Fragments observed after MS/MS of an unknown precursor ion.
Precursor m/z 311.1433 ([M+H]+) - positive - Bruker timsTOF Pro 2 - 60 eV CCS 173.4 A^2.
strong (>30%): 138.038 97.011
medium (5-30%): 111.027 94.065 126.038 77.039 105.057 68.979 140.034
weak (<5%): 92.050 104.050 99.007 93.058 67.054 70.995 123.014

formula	C15H22N2O3S
smiles	COC(=O)C1(CNCc2nc3c(s2)CCC3)CCOCC1
name	methyl 4-{[({4H,5H,6H-cyclopenta[d][1,3]thiazol-2-yl}methyl)amino]methyl}oxane-4-carboxylate
